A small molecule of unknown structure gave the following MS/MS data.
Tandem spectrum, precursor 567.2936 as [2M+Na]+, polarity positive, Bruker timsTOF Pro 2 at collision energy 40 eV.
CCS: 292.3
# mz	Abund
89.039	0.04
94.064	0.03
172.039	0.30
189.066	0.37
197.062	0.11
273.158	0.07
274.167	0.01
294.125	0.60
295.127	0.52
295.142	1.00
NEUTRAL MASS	272.1525
FORMULA	C16H20N2O2
RDBE	8
NAME	N-(3-methylpentan-3-yl)-1-oxo-1,2-dihydroisoquinoline-3-carboxamide
SMILES	c1ccc2cc(C(=O)NC(C)(CC)CC)[nH]c(=O)c2c1
